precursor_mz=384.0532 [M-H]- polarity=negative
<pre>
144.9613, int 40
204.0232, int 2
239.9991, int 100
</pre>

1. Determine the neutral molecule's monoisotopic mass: 385.0596
2. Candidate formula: C16H17Cl2N3O4
3. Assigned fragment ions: 239.9991 C11H8Cl2NO-, 144.9613 C6H3Cl2-
4. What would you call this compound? 2,4-dichloro-N-{4-[3-(methoxymethyl)-1,2,4-oxadiazol-5-yl]oxan-4-yl}benzamide
5. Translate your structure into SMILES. COCc1noc(C2(NC(=O)c3ccc(Cl)cc3Cl)CCOCC2)n1
6. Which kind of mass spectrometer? Bruker timsTOF Pro 2
7. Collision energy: 40 eV
8. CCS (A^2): 187.2
